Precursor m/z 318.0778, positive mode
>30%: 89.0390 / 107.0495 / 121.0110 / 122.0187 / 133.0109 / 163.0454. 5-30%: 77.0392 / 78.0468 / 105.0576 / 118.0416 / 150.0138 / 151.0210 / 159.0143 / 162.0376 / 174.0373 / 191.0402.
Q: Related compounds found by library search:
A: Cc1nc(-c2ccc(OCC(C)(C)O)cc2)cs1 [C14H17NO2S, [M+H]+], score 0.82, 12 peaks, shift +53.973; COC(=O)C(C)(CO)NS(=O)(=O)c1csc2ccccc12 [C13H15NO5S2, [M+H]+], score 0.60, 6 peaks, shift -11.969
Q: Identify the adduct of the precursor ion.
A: [M+H]+
Q: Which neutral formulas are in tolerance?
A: C14H14F3NO2S (+2.5 ppm), C9H10ClF2N9 (-3.3 ppm), C11H10F3N5O3 (-9.6 ppm); 62 CHNOPSFCl formulas within 10 ppm
Q: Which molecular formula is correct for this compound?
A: C14H14F3NO2S
Q: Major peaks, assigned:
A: 163.0454 C9H9NS+, 107.0495 C7H7O+, 89.0390 C7H5+, 78.0468 C6H6+, 77.0392 C3H6FO+
Q: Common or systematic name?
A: 4,4,4-trifluoro-1-[4-(2-methyl-1,3-thiazol-4-yl)phenoxy]butan-2-ol
Q: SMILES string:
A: Cc1nc(-c2ccc(OCC(O)CC(F)(F)F)cc2)cs1
Q: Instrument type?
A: Bruker timsTOF Pro 2
Q: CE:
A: 60 eV
Q: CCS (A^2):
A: 176.7
